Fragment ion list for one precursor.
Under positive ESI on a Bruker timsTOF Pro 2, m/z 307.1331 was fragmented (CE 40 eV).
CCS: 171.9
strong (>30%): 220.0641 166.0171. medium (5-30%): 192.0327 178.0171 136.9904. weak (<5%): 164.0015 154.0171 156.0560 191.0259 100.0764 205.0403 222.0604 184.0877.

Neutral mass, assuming [M+H]+: 307.1331 - 1.0073 = 306.1258 Da.
formula_candidates=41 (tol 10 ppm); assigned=C15H19ClN4O; error=+3.5 ppm; rdbe=8
Top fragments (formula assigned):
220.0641 C11H11ClN3+, loss of morpholine (C4H9NO)
192.0327 C9H7ClN3+, loss of C6H13NO
178.0171 C8H5ClN3+, loss of C7H15NO
166.0171 C7H5ClN3+, loss of C8H15NO
136.9904 C6H2ClN2+, loss of C9H18N2O
Our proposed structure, N#Cc1cnc(N2CCCC2CN2CCOCC2)c(Cl)c1, matches the formula C15H19ClN4O.
